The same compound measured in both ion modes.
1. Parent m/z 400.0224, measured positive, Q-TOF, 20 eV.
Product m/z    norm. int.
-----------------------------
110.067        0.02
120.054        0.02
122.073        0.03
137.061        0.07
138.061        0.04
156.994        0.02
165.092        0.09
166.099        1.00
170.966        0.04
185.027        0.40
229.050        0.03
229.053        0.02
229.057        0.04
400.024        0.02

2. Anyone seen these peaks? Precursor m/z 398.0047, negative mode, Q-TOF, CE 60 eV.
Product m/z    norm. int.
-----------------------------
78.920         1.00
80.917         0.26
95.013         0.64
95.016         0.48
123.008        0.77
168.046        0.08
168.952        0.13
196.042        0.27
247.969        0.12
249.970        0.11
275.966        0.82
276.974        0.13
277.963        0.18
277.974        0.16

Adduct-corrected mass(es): 399.0151 from 400.0224 as [M+H]+, 399.0120 from 398.0047 as [M-H]-.
{"formula": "C16H18BrNO4S", "fragments": "from the [M+H]+ precursor, 185.027 C8H9O3S+; 166.099 C10H14O2+; 165.092 C10H13O2+; 137.061 C8H9O2+", "smiles": "CCOc1ccc(OCC)c(S(=O)(=O)Nc2ccc(Br)cc2)c1"}
